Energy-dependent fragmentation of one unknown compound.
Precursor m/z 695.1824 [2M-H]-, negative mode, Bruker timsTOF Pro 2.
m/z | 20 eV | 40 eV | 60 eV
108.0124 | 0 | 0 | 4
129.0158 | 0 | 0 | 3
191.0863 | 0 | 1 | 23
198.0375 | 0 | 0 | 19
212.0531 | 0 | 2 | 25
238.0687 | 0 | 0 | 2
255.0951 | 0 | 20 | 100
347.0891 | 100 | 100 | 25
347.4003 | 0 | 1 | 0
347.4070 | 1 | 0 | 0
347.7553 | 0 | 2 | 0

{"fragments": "255.0951 C12H13F2N2O2-; 212.0531 C10H8F2NO2-; 191.0863 C7H15N2O2S-", "formula": "C14H18F2N2O4S", "smiles": "CCS(=O)(=O)N1CCN(C(=O)c2cc(F)cc(F)c2O)C(C)C1"}
